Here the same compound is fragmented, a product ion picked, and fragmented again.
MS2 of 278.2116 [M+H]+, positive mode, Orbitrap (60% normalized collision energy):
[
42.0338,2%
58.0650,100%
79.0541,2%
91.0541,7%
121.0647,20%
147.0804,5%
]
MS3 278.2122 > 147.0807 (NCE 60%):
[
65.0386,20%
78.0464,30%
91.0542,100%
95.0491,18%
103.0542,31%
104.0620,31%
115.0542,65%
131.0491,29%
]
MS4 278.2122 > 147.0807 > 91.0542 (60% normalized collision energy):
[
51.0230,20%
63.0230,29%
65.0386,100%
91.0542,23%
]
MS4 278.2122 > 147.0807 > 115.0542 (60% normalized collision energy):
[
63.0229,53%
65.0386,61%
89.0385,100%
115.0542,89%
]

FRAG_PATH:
C17H28NO2+ -(C7H17NO)-> C10H11O+ -(C3H4O)-> C7H7+
C17H28NO2+ -(C7H17NO)-> C10H11O+ -(CH4O)-> C9H7+
Which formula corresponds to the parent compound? C17H27NO2. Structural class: Phenol ethers / Anisoles. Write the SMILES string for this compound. C1CCCC(O)(C(CN(C)C)c2ccc(OC)cc2)C1. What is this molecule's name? venlafaxine.
